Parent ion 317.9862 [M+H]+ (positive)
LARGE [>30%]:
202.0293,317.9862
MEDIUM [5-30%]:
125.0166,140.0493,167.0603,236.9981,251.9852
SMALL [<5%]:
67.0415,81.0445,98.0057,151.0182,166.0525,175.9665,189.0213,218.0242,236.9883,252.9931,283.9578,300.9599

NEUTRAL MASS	316.9793
FORMULA	C11H9Cl2N3O2S
NEUTRAL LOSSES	H3N (ammonia) to 300.9599
SMILES	NS(=O)(=O)c1cnccc1Nc1ccc(Cl)c(Cl)c1
INSTRUMENT	Orbitrap ID-X, MSn scans merged into one pseudo-MS2
COLLISION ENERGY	merged NCE 15/20/40/45/60
